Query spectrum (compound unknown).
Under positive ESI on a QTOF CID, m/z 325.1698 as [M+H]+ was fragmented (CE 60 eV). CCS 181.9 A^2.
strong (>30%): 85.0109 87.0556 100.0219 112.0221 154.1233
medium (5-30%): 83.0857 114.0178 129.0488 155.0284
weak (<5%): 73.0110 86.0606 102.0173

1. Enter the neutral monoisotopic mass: 324.1620
2. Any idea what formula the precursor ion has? C15H25N4O2S+
3. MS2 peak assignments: 154.1233 C9H16NO+, 112.0221 C5H6NS+, 100.0219 C4H6NS+, 87.0556 C3H7N2O+, 83.0857 C6H11+
4. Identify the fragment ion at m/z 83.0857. C6H11+
5. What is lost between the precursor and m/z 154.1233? C6H9N3OS
6. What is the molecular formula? C15H24N4O2S
7. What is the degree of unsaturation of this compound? 6
8. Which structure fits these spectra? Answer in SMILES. Cc1ncsc1CNC(=O)NCCNC(=O)CC1CCCC1
